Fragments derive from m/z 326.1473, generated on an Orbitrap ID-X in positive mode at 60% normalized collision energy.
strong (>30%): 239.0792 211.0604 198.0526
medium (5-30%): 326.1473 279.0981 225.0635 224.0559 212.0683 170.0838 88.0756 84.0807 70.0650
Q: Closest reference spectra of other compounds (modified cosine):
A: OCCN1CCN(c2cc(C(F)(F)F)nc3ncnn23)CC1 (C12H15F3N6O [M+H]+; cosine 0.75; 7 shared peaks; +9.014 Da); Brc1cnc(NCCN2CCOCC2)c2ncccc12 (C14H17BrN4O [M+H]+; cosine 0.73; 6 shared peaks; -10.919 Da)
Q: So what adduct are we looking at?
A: [M+H]+
Q: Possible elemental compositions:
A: C16H18F3N3O (-0.5 ppm), C15H29Cl2NS (+0.8 ppm), C19H17F2N3 (+3.0 ppm), C12H25FN3O2PS (+3.4 ppm), C13H28ClN3S2 (-4.0 ppm); 20 CHNOPSFCl formulas within 5 ppm
Q: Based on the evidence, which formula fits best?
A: C16H18F3N3O
Q: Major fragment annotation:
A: 239.0792 C12H10F3N2+; 225.0635 C11H8F3N2+; 224.0559 C11H7F3N2+; 198.0526 C10H7F3N+; 170.0838 C11H10N2+; 88.0756 C4H10NO+; 84.0807 C5H10N+; 70.0650 C4H8N+
Q: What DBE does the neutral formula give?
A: 8
Q: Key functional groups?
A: alcohol, tertiary amine, benzene ring, pyridine, piperazine, trifluoromethyl
Q: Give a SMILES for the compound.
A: OCCN1CCN(c2ccnc3cc(C(F)(F)F)ccc23)CC1
